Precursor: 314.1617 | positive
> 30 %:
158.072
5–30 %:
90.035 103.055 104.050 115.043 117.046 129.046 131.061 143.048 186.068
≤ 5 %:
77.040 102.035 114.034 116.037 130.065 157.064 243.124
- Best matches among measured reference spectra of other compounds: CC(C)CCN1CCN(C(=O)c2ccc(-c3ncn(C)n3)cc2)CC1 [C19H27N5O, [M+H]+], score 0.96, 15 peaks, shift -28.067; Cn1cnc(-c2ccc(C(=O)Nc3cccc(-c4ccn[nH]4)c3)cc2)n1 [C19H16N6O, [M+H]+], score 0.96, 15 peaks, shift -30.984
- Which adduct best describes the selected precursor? [M+H]+
- MONOISOTOPIC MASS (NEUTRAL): 313.1539
- Possible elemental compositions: C16H19N5O2 (+1.8 ppm), C8H24ClN9S (-6.3 ppm), C11H17F2N9 (-9.8 ppm); 28 CHNOPSFCl formulas within 10 ppm
- Top-ranked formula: C16H19N5O2
- Which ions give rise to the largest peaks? 186.068 C10H8N3O+, 158.072 C9H8N3+, 90.035 C6H4N+
- how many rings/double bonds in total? 10
- Structure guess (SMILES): CC1C(=O)N(C)CCN1C(=O)c1ccc(-c2ncn(C)n2)cc1
- MS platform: Bruker timsTOF Pro 2
- Collision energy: 60 eV
- Collision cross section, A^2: 180.3
